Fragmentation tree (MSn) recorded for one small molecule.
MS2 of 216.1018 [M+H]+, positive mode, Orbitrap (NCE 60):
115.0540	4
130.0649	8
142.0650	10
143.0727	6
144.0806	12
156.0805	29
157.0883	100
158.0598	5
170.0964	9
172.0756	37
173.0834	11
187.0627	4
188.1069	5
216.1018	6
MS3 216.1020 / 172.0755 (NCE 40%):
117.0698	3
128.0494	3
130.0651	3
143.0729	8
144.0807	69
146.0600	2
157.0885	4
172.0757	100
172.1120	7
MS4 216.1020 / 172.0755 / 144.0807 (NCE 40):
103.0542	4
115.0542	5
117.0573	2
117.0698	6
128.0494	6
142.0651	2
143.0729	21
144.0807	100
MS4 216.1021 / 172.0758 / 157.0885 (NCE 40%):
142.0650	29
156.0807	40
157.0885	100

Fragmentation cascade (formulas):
C13H14NO2+, minus C2H4O gives C11H10NO+, minus CO gives C10H10N+
Which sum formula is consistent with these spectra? C13H13NO2
Output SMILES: CCc1c(C)nc2ccccc2c1C(=O)O
What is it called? 3-ethyl-2-methylquinoline-4-carboxylic acid
